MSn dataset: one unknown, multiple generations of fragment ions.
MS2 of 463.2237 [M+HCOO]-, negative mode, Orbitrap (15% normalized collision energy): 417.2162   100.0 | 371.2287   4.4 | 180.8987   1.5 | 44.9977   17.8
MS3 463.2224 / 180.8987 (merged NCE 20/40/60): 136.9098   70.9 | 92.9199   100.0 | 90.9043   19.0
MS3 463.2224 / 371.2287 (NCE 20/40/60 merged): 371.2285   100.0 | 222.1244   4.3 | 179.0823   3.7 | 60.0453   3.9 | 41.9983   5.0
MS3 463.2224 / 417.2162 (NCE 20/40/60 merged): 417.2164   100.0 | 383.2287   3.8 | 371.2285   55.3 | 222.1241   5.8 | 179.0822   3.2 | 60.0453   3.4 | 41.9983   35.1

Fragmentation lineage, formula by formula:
C19H35N4O7S-, minus C2H4O2S gives C17H31N4O5-
C19H35N4O7S-, minus CH2O2 gives C18H33N4O5S-
1. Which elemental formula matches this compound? C18H34N4O5S
2. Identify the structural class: Organoheterocyclic compounds / Biotin and derivatives
3. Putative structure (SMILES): NCCOCCOCCOCCNC(=O)CCCCC1SCC2NC(=O)NC21
4. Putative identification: Biotin-PEG3-Amine
